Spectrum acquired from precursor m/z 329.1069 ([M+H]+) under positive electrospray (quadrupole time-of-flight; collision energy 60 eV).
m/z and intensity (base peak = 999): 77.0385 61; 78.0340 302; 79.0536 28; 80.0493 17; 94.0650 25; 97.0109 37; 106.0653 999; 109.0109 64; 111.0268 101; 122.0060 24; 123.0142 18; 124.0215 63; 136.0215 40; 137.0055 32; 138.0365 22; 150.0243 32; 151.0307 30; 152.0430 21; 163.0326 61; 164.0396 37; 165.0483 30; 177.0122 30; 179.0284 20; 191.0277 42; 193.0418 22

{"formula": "C16H16N4O2S", "name": "5-methyl-4-(2-{[2-(pyridin-2-yl)ethyl]amino}-1,3-thiazol-4-yl)furan-2-carboxamide", "smiles": "c1(CCNc2nc(-c3cc(C(N)=O)oc3C)cs2)ccccn1"}
